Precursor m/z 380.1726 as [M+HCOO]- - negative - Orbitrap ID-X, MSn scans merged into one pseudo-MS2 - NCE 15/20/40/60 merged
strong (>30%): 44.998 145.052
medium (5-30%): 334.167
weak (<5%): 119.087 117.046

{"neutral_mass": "335.1746", "candidate_formulas": "C19H21N5O (-0.6 ppm), C11H23ClFN9 (-1.5 ppm), C13H26ClF4N3 (-2.2 ppm), C14H21F4N5 (+3.2 ppm); 13 CHNOPSFCl formulas within 5 ppm", "formula": "C19H21N5O", "rdbe": "12", "smiles": "CCC(C(=O)NCCn1ccc(-c2cnccn2)n1)c1ccccc1"}
